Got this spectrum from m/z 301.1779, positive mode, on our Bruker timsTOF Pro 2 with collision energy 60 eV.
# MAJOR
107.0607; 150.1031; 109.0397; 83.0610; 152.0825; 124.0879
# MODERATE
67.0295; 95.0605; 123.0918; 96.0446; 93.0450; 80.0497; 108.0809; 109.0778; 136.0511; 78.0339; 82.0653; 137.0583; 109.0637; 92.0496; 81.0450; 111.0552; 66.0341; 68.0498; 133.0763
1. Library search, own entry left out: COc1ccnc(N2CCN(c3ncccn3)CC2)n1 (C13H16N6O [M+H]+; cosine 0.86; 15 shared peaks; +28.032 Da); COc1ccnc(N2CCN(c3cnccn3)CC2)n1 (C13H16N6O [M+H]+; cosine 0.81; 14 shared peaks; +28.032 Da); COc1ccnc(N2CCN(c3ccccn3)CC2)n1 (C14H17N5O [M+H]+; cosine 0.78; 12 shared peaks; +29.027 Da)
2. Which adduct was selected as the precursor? [M+H]+
3. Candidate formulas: C12H21FN6O2 (-1.3 ppm), C17H23F3O (+1.7 ppm), C15H20N6O (+2.5 ppm), C14H25ClN4O (-3.5 ppm), C14H27F3OS (-9.5 ppm); 22 CHNOPSFCl formulas within 10 ppm
4. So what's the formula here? C15H20N6O
5. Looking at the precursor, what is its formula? C15H21N6O+
6. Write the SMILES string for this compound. COc1ccnc(N2CCN(c3nc(C)cc(C)n3)CC2)n1
7. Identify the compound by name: 2-[4-(4-methoxypyrimidin-2-yl)piperazin-1-yl]-4,6-dimethylpyrimidine
